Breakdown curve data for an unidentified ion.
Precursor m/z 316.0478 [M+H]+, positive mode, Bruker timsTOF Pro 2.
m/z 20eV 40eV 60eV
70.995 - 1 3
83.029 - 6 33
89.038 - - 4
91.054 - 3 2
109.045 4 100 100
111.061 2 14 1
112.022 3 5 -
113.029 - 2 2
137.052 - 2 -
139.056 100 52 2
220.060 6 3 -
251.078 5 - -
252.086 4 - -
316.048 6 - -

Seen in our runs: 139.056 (C8H8FO+) tops the low-energy scan, 109.045 (C7H6F+) tops the high-energy scan.
Q: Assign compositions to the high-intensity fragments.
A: 139.056 C8H8FO+; 111.061 C7H8F+; 109.045 C7H6F+; 83.029 C5H4F+
Q: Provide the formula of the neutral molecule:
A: C13H14FNO3S2
Q: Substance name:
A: 4-{[(5-fluoro-2-methoxyphenyl)methanesulfonyl]methyl}-2-methyl-1,3-thiazole
Q: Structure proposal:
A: COc1ccc(F)cc1CS(=O)(=O)Cc1csc(C)n1
